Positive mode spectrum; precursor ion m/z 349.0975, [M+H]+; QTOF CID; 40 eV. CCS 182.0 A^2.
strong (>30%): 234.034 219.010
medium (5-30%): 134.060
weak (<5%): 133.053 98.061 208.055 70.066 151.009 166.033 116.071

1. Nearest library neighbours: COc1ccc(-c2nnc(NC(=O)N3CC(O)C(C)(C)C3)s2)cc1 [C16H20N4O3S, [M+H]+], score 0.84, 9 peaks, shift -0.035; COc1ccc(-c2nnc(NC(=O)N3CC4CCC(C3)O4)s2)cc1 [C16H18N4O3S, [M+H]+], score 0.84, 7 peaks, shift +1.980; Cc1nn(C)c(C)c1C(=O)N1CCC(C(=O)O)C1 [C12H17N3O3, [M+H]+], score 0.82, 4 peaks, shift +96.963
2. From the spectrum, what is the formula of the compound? C15H16N4O4S
3. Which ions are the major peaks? 234.034 C10H8N3O2S+, 208.055 C9H10N3OS+, 98.061 C5H8NO+
4. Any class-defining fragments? 70.066 = pyrrolinium (proline/pyrrolidine immonium)
5. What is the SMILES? COc1ccccc1-c1nnc(NC(=O)N2CCC(C(=O)O)C2)s1
